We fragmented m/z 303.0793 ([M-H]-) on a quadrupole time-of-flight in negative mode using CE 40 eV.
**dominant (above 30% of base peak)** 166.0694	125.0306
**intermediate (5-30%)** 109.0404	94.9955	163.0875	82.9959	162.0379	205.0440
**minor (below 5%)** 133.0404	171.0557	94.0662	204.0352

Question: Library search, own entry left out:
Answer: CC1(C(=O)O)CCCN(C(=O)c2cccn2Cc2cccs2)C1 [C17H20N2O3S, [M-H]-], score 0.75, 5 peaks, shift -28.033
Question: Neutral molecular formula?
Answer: C15H16N2O3S
Question: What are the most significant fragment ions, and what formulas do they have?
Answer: 163.0875 C9H11N2O-, 162.0379 C9H8NS-, 109.0404 C5H5N2O-, 94.9955 C5H3S-, 82.9959 C4H3S-
Question: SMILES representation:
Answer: O=C(O)C1CCN(C(=O)c2cccn2Cc2cccs2)C1
